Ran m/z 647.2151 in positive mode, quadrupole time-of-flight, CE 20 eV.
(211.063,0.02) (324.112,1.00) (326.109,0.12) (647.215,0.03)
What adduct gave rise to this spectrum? [2M+H]+
Which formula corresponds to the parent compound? C15H18ClN3O3
Formula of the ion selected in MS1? C30H37Cl2N6O6+
Elucidated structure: O=C(NC1CCN(c2ccccc2Cl)C1=O)C1COCCN1
